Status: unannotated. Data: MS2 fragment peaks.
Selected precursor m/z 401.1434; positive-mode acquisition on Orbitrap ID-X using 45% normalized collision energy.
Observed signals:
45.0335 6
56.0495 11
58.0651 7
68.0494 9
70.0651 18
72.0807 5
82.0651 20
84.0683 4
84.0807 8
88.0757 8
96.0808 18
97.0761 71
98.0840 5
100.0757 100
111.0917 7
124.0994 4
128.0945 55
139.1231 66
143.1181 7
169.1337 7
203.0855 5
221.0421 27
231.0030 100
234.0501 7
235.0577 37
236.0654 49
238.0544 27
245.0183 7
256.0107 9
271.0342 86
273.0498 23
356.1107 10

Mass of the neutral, [M+H]+ basis: 401.1434 - 1.0073 = 400.1361 Da
Tolerance 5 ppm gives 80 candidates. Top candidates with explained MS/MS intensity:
C10H19F3N10O2S -1.0 ppm, 100%
C14H24Cl2F2N6O +1.1 ppm, 97%
C22H25ClN2OS -3.7 ppm, 100%
Spectrum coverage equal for C22H25ClN2OS and C10H19F3N10O2S. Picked C22H25ClN2OS, -3.7 ppm, RDBE 11.
Main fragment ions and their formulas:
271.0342 C16H12ClS+, loss of C6H14N2O
231.0030 C13H8ClS+, loss of C9H18N2O
139.1231 C8H15N2+, loss of C14H11ClOS
100.0757 C5H10NO+, loss of C17H16ClNS
97.0761 C5H9N2+, loss of C17H17ClOS
Bond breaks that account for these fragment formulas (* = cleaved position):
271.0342 *CCC=C1c2ccccc2Sc2ccc(Cl)cc21
139.1231 *CCN1CCN(CC*)CC1
What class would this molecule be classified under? Benzothiopyrans / 1-benzothiopyrans
Final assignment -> Zuclopenthixol, C22H25ClN2OS, OCCN1CCN(CCC=C2c3ccccc3Sc3ccc(Cl)cc32)CC1
